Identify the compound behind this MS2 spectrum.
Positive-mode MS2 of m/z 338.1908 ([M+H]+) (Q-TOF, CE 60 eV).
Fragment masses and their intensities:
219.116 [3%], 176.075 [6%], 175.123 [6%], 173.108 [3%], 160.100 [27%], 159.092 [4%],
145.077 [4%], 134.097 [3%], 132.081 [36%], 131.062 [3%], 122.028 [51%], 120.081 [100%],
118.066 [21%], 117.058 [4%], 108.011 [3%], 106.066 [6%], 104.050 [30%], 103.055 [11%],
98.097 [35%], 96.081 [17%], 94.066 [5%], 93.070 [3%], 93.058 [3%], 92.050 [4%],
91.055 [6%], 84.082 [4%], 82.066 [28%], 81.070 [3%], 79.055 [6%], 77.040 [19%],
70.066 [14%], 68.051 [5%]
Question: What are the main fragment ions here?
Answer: 132.081 C9H10N+; 122.028 C3H8NO2S+; 120.081 C8H10N+; 104.050 C7H6N+; 98.097 C6H12N+
Question: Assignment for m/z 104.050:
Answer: C7H6N+
Question: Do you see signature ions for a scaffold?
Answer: 77.040 = phenyl
Question: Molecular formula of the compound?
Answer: C17H27N3O2S
Question: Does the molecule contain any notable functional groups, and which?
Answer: tertiary amine; aniline nitrogen; sulfonamide; benzene ring; piperidine; piperazine
Question: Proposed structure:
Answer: CS(=O)(=O)N1CCCC(CN2CCN(c3ccccc3)CC2)C1
